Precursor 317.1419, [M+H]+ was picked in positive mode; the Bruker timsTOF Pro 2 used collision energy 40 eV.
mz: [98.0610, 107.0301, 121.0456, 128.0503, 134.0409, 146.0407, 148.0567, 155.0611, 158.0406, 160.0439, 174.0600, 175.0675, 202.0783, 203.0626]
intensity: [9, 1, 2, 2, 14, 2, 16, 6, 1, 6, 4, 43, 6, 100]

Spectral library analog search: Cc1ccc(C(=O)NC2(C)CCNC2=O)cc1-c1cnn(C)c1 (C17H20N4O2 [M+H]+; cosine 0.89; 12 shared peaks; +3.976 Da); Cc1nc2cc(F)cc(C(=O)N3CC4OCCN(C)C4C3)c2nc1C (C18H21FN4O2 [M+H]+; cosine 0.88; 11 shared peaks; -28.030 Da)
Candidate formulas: C16H17FN4O2 (+3.4 ppm), C10H19F3N4O4 (-3.8 ppm), C11H23F2N2O4P (-5.5 ppm), C9H14F2N10O (+8.3 ppm); 47 CHNOPSFCl formulas within 10 ppm
Give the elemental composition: C16H17FN4O2
What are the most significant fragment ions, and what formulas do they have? 203.0626 C11H8FN2O+, 175.0675 C10H8FN2+, 148.0567 C9H7FN+
Which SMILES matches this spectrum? Cn1cc(-c2ccc(F)c(C(=O)NC3(C)CCNC3=O)c2)cn1
